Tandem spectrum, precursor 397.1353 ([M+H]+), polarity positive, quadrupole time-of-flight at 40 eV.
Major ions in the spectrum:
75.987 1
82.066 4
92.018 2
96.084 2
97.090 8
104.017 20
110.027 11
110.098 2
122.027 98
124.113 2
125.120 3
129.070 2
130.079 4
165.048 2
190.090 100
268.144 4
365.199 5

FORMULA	C19H25ClN2O3S
RDBE	8
SMILES	O=C(NC1CC(c2ccccc2Cl)C1)N1CCC2(CCC2)S(=O)(=O)CC1
